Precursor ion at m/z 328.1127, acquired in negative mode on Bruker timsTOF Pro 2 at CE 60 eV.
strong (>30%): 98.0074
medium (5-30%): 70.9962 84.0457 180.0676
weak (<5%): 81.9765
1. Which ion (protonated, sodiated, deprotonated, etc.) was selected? [M-H]-
2. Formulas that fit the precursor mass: C17H19N3O2S (+0.5 ppm), C25H15N (-1.4 ppm), C9H23N5O4S2 (+2.5 ppm), C14H17F2N3O4 (+3.8 ppm), C19H20ClNO2 (+5.2 ppm); 54 CHNOPSFCl formulas within 10 ppm
3. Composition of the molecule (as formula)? C17H19N3O2S
4. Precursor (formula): C17H18N3O2S-
5. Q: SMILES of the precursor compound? Cc1csc(CNC(=O)c2cccc(CN3CCCC3=O)c2)n1
